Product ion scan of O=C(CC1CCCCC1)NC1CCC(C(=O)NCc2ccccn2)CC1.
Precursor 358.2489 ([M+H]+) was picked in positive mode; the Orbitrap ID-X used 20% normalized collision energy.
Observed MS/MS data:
strong (>30%): 109.0755 126.0908 250.1799 358.2487
medium (5-30%): 216.1492 217.1333 340.2376
